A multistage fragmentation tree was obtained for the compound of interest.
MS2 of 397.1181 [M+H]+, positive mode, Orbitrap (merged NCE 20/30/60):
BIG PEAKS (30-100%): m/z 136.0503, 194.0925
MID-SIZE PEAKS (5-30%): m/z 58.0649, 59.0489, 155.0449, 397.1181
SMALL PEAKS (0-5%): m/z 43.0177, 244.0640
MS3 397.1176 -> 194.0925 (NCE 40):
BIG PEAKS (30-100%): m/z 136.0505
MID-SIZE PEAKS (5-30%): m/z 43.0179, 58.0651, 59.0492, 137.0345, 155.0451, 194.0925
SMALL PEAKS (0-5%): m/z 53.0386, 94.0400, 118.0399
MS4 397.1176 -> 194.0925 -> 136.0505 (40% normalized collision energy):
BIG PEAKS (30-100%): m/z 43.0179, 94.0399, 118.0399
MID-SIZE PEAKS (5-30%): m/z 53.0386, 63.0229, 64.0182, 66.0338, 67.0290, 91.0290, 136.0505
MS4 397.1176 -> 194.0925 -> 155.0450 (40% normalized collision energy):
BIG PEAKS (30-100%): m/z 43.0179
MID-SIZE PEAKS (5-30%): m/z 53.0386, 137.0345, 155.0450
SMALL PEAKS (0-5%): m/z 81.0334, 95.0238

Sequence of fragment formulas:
C19H18ClN6O2+ -(C10H6ClN3)-> C9H12N3O2+ -(C3H6O)-> C6H6N3O+
Predicted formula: C19H17ClN6O2. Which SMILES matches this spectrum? CC(=O)c1cc(C(=O)NC(C)Cn2ccc(-c3ccc(C#N)c(Cl)c3)n2)[nH]n1.
